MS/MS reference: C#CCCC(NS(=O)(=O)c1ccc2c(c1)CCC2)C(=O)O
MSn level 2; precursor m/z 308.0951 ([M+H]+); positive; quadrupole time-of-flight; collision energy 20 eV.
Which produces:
HIGH: 82.0653 [C5H8N+]; 117.0705 [C9H9+]; 165.0376 [C9H9OS+]; 181.0324 [C9H9O2S+]; 262.0902 [C14H16NO2S+]; 308.0936 [C15H18NO4S+]
MID: 80.0498 [C5H6N+]; 127.0637 [C6H9NO2+]; 142.0512; 280.1017 [C14H18NO3S+]
LOW: 96.0446 [C5H6NO+]; 115.0542 [C9H7+]; 135.0808
